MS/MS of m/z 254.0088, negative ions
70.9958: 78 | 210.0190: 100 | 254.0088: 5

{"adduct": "[M-H]-", "candidate_formulas": "C8H6ClN5O3 (+0.6 ppm), C7H6N5O4P (+1.3 ppm), C11H7F2NO2S (-1.9 ppm), C8H14ClNO2S2 (+2.5 ppm), C9HF4N5 (-2.9 ppm); 10 CHNOPSFCl formulas within 5 ppm", "formula": "C11H7F2NO2S", "fragments": "210.0190 C10H6F2NS-", "groups": "carboxylic acid, benzene ring, thiazole, aryl fluoride", "name": "2-[2-(3,4-difluorophenyl)-1,3-thiazol-4-yl]acetic acid", "smiles": "O=C(O)Cc1csc(-c2ccc(F)c(F)c2)n1", "instrument": "Orbitrap ID-X", "collision_energy": "15% (normalized)"}
